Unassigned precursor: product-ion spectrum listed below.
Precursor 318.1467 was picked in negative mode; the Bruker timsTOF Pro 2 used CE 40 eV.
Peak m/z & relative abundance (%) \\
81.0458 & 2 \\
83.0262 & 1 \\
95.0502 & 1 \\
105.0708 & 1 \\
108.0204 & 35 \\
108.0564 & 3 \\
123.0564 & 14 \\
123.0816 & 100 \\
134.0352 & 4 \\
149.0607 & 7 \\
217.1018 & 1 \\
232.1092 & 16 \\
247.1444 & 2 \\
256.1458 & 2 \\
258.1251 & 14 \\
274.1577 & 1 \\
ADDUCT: [M-H]-
FRAGMENTS: 258.1251 C14H16N3O2-, 232.1092 C12H14N3O2-, 123.0816 C8H11O-, 123.0564 C6H7N2O-, 108.0204 C4H2N3O-
FORMULA: C16H21N3O4
NAME: 2-[4-(4,5-diethylfuran-2-amido)-1H-pyrazol-1-yl]-2-methylpropanoic acid
SMILES: CCc1cc(C(=O)Nc2cnn(C(C)(C)C(=O)O)c2)oc1CC
